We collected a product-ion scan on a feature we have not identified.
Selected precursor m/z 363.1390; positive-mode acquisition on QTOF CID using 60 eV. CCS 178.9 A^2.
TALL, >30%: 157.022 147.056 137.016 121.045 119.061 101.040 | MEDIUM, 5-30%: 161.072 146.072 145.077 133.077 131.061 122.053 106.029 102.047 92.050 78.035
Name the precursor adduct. [M+H]+
Which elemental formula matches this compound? C18H20ClFN4O
Which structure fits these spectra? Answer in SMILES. Clc1cccc(F)c1CCN1CCN(c2ncccc2C(N)=O)CC1
So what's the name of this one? 2-{4-[2-(2-chloro-6-fluorophenyl)ethyl]piperazin-1-yl}pyridine-3-carboxamide
